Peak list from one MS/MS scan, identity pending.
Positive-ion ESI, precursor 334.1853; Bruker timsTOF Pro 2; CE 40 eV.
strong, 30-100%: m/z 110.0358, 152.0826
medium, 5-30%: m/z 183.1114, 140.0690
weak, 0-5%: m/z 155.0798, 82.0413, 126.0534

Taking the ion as [M+H]+, the neutral mass is 334.1853 - 1.0073 = 333.1780 Da.
The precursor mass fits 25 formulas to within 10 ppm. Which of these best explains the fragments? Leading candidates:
C14H22F3N5O +1.1 ppm, 100%
C11H23F4N5O2 -2.3 ppm, 100%
C10H24N9O2P -3.1 ppm, 100%
C11H23N7O5 +5.9 ppm, 100%
C16H23N5O3 -6.2 ppm, 100%
No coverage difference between C14H22F3N5O and C11H23N7O5 was observed; formula = C14H22F3N5O (+1.1 ppm, RDBE 5).
Fragments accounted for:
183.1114 C7H14F3N2+, loss of C7H9N3O
155.0798 C5H10F3N2+, loss of C9H13N3O
152.0826 C7H10N3O+, loss of C7H13F3N2
140.0690 C5H9F3N+, loss of C9H14N4O
110.0358 C4H4N3O+, loss of C10H19F3N2
Compound: N-[1-(propan-2-yl)-1H-pyrazol-3-yl]-4-(2,2,2-trifluoroethyl)-1,4-diazepane-1-carboxamide. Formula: C14H22F3N5O. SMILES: CC(C)n1ccc(NC(=O)N2CCCN(CC(F)(F)F)CC2)n1.
